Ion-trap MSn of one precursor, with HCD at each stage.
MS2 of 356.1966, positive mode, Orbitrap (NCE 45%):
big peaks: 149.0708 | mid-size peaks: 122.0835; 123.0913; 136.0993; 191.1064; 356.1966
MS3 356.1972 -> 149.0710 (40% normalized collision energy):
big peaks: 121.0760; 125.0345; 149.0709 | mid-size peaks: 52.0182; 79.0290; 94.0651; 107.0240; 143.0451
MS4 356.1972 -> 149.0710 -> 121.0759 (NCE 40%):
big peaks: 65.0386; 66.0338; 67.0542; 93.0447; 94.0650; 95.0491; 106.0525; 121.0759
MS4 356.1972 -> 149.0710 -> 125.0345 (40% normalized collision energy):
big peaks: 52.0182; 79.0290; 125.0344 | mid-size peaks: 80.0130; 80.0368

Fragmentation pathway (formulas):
C20H26N3O3+ -(C12H17NO2)-> C8H9N2O+ -(CO)-> C7H9N2+
Adduct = [M+H]+
Formula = C20H25N3O3
Smiles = COc1ccc(C2CCCN2C(=O)c2cnc3n2CCCC3)c(OC)c1
